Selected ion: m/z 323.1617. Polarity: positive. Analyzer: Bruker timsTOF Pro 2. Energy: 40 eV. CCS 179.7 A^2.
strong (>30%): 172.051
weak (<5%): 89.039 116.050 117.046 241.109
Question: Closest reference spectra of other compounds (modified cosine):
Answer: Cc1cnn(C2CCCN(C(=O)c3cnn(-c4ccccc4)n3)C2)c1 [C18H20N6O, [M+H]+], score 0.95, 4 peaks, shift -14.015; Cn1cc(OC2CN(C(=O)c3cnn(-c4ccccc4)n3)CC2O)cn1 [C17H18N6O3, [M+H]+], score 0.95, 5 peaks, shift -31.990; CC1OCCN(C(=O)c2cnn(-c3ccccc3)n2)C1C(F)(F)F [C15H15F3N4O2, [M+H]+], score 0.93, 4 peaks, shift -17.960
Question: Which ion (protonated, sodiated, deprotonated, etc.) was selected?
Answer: [M+H]+
Question: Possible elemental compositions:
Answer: C17H18N6O (+0.7 ppm), C9H19F5N6O (+1.2 ppm), C14H24F2N2O2S (+5.5 ppm); 38 CHNOPSFCl formulas within 10 ppm
Question: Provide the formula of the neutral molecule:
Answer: C17H18N6O
Question: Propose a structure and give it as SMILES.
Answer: Cc1cnn(C2CCN(C(=O)c3cnn(-c4ccccc4)n3)C2)c1
